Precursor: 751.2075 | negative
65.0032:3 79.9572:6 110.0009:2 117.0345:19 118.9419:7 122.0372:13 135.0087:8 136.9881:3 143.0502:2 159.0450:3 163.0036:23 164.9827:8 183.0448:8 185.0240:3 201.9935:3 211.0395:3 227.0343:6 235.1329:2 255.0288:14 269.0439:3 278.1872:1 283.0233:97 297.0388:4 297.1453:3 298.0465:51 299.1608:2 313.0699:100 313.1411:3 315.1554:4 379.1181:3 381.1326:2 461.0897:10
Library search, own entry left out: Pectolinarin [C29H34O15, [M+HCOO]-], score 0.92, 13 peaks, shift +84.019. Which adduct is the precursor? [M+HCOO]-. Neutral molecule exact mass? 706.2109. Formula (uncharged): C33H38O17. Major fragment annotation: 313.0699 C17H13O6-; 298.0465 C16H10O6-; 297.0388 C16H9O6-; 135.0087 C7H3O3-; 122.0372 C7H6O2-. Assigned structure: COc1ccc(-c2cc(=O)c3c(O)c(OC)c(OC4OC(COC5OC(C)C(O)C(OC(C)=O)C5OC(C)=O)C(O)C(O)C4O)cc3o2)cc1. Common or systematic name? Isolinariinn C. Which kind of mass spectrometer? Orbitrap ID-X, MSn scans merged into one pseudo-MS2. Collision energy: merged NCE 20/30/40/60.
